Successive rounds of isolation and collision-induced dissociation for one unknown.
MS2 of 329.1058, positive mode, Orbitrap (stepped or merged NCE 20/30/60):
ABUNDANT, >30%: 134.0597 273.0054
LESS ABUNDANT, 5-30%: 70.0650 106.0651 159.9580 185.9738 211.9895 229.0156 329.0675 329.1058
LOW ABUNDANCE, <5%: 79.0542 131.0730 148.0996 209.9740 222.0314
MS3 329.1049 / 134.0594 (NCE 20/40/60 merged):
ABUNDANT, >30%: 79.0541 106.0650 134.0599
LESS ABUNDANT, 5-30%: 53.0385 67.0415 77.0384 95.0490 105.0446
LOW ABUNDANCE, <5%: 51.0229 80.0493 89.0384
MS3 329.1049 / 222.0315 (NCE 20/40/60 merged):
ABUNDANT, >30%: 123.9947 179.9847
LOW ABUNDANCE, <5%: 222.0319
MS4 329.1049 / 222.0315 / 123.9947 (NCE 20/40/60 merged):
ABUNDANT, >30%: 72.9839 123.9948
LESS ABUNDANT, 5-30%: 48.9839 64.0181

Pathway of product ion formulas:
C18H18ClN2O2+, minus C10H10ClNO gives C8H8NO+
C18H18ClN2O2+, minus C7H9N gives C11H9ClNO2+, minus C5H6O2 gives C6H3ClN+
ADDUCT: [M+H]+
FORMULA: C18H17ClN2O2
SMILES: Nc1ccc(C(=O)N2CCCC(=O)c3cc(Cl)ccc32)c(C)c1
